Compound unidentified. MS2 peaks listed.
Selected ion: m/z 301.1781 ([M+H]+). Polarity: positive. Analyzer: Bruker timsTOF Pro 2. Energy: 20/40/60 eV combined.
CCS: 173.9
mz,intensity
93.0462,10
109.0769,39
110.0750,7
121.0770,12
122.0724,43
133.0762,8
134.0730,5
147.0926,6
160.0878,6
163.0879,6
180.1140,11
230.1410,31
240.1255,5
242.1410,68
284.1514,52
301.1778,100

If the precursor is [M+H]+, then M = 301.1781 - 1.0073 = 300.1708 Da.
Neutral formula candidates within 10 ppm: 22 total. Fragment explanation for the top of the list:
C15H20N6O +3.2 ppm, 94%
C10H20F4N6 +7.5 ppm, 54%
C14H24N2O5 +7.7 ppm, 69%
With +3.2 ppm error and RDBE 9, C15H20N6O fits the fragments better than the alternatives.
So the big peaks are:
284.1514 C15H18N5O+, loss of ammonia (H3N)
242.1410 C13H16N5+, loss of C2H5NO
230.1410 C12H16N5+, loss of C3H5NO
180.1140 C9H14N3O+, loss of C6H7N3
133.0762 C8H9N2+, loss of C7H12N4O
122.0724 C6H8N3+, loss of C9H13N3O
121.0770 C7H9N2+, loss of C8H12N4O
109.0769 C6H9N2+, loss of C9H12N4O
93.0462 C5H5N2+, loss of C10H16N4O
Structural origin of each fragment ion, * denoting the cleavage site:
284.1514 *C(=O)C1CN(c2ncc(C)cn2)CC1c1cnn(C)c1C
230.1410 *C(CN(*)c1ncc(C)cn1)c1cnn(C)c1C
121.0770 *CC(*)c1cnn(C)c1C
109.0769 *C(*)c1cnn(C)c1C
The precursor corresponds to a C15H20N6O species with structure c1(C)cnc(N2CC(C(N)=O)C(c3cnn(C)c3C)C2)nc1.
